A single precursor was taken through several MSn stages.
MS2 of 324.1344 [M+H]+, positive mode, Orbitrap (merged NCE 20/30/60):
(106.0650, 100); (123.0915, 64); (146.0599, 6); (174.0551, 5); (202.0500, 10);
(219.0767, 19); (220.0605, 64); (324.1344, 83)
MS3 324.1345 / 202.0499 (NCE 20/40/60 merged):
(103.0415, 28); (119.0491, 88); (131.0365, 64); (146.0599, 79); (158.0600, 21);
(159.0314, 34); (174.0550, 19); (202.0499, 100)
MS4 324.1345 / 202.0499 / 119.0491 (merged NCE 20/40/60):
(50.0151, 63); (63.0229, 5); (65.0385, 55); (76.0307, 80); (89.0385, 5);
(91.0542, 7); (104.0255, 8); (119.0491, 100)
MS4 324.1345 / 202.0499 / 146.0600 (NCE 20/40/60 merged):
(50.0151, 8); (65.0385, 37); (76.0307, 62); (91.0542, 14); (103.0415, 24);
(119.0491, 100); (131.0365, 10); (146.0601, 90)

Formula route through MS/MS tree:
C18H18N3O3+, minus C7H10N2 gives C11H8NO3+, minus C2O2 gives C9H8NO+
- what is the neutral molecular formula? C18H17N3O3
- In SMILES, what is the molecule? COc1ccc2c(=O)c(C(=O)NCCc3ccccn3)c[nH]c2c1
